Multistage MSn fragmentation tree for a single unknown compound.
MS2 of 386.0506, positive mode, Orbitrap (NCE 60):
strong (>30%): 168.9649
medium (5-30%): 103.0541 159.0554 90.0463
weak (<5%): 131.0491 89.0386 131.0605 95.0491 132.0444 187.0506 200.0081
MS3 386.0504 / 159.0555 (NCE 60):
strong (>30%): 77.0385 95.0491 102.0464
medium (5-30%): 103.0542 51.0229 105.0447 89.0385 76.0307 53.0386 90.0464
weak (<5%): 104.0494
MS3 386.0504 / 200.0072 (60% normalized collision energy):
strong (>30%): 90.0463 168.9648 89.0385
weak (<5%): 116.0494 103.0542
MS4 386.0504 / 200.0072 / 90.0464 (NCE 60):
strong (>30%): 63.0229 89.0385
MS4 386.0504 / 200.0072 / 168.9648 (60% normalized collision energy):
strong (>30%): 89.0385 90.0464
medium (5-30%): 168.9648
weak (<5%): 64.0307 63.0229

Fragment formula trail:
C18H17BrN3O2+, minus C9H10BrNO gives C9H7N2O+
C18H17BrN3O2+, minus C10H6N2O2 gives C8H11BrN+, minus CH5BrN gives C7H6+
C18H17BrN3O2+, minus C10H6N2O2 gives C8H11BrN+, minus CH5N gives C7H6Br+
Adduct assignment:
[M+H]+
What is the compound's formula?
C18H16BrN3O2
Elucidated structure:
CN(Cc1ccccc1Br)C(=O)Cc1n[nH]c(=O)c2ccccc12
